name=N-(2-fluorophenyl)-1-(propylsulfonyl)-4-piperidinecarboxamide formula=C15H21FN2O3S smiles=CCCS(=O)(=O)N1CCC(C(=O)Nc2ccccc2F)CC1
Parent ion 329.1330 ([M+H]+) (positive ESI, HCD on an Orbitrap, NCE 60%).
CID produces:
**s (>30%)** 84.080 [C5H10N+]
**m (5-30%)** 41.038 [C3H5+] / 43.054 [C3H7+] / 55.054 [C4H7+] / 56.049 [C3H6N+] / 57.057 [C3H7N+] / 82.065 [C5H8N+] / 83.073 [C5H9N+] / 136.042 [C4H10NO2S+]
**w (<5%)** 68.049 [C4H6N+] / 112.021 [C5H6NS+] / 112.075 [C6H10NO+]
